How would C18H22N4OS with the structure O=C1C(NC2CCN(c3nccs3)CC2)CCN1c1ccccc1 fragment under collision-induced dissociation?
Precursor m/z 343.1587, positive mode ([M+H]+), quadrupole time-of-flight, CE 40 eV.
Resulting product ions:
BEGIN PEAKS
1) 113.018|100 C4H5N2S+
2) 167.064|42 C8H11N2S+
3) 139.033|17 C6H7N2S+
4) 106.066|4 C7H8N+
5) 155.065|3 C7H11N2S+
6) 86.006|3 C3H4NS+
END PEAKS
Ion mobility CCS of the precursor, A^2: 177.7
